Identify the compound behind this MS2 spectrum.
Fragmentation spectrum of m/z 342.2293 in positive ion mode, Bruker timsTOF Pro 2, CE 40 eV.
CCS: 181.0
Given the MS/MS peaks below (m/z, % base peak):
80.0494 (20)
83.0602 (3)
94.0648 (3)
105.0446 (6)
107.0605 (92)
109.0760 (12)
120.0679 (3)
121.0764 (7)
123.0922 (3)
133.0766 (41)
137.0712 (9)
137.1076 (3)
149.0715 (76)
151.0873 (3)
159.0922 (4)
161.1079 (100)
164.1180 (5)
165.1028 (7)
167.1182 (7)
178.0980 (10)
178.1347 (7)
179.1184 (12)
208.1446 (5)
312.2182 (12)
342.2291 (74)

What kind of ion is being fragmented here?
[M+H]+
Neutral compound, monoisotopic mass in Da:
341.2216
Major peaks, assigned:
161.1079 C10H13N2+; 149.0715 C8H9N2O+; 133.0766 C8H9N2+; 107.0605 C6H7N2+; 80.0494 C5H6N+
Formula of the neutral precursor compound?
C19H27N5O
Please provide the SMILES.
C1(NC2CCOC2c2cn(C)nc2C)CCN(c2ccncc2)CC1
